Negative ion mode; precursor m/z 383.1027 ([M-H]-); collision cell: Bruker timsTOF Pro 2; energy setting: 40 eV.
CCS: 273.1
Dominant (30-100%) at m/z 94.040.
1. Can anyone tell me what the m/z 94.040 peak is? C4H4N3-
2. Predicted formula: C18H17ClN6O2
3. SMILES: O=C(Nc1ccncn1)N1CCCC(c2nc(-c3ccc(Cl)cc3)no2)C1
